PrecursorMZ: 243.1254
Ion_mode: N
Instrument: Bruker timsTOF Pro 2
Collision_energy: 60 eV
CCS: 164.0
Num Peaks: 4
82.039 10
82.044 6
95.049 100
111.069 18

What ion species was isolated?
[M-H]-
exact_mass_neutral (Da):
244.1324
Possible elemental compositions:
C5H18ClFN8 (-0.1 ppm), C13H16N4O (+1.1 ppm), C13H24S2 (+3.0 ppm), C8H16F4N4 (+6.4 ppm), C12H20O5 (+6.6 ppm); 9 CHNOPSFCl formulas within 10 ppm
Formula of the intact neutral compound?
C13H16N4O
Groups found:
amide; benzene ring
Annotation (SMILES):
Cc1cccc(CC(=O)NCc2n[nH]c(C)n2)c1
